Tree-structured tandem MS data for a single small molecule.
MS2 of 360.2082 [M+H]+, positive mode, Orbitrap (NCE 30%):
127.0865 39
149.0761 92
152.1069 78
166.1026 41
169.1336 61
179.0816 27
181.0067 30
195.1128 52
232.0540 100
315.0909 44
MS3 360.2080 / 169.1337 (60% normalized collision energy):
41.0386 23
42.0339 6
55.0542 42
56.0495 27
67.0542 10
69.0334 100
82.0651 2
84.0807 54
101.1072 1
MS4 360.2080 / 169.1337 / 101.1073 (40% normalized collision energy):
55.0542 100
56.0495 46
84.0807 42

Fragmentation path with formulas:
C20H27FN3O2+, minus C11H10FNO gives C9H17N2O+, minus C4H4O gives C5H13N2+
Question: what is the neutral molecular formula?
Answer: C20H26FN3O2
Question: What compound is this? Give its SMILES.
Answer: O=C(NCC1(c2ccc(F)cc2)CC1)NC1CCN(C(=O)C2CC2)CC1
